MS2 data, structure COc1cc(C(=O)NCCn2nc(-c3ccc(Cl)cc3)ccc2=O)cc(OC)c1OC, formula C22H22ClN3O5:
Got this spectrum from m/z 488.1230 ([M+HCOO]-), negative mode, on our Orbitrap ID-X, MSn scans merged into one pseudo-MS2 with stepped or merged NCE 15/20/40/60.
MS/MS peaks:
ABUNDANT (above 30% of base peak): m/z 44.998 / 205.017 [C10H6ClN2O-]
LESS ABUNDANT (5-30%): m/z 41.003 [C2HO-] / 210.077 [C10H12NO4-] / 442.115
LOW ABUNDANCE (below 5%): m/z 191.014
